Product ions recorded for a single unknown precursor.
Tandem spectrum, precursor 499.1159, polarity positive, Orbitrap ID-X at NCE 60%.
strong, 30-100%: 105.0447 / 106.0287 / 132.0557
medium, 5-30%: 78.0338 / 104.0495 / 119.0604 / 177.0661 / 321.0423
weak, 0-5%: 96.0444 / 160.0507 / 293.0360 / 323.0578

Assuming [M+H]+, what neutral mass results? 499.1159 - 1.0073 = 498.1086 Da.
Elemental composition C23H17F3N6O2S (+0.1 ppm, RDBE 17), picked from 262 formulas within 5 ppm.
Proposed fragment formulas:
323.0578 C14H10F3N4S+, loss of C9H8N2O2
321.0423 C14H8F3N4S+, loss of C9H10N2O2
177.0661 C9H9N2O2+, loss of C14H9F3N4S
119.0604 C7H7N2+, loss of C16H11F3N4O2S
105.0447 C6H5N2+, loss of C17H13F3N4O2S
104.0495 C7H6N+, loss of C16H12F3N5O2S
78.0338 C5H4N+, loss of C18H14F3N5O2S
Fragment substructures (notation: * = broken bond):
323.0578 *Sc1nnc(-c2ccncc2)n1-c1cccc(C(F)(F)F)c1
321.0423 *Sc1nnc(-c2ccncc2)n1-c1cccc(C(F)(F)F)c1
177.0661 *CC(=O)NC(=O)Nc1ccccc1
78.0338 *c1ccncc1
It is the C23H17F3N6O2S compound drawn as O=C(CSc1nnc(-c2ccncc2)n1-c1cccc(C(F)(F)F)c1)NC(=O)Nc1ccccc1.
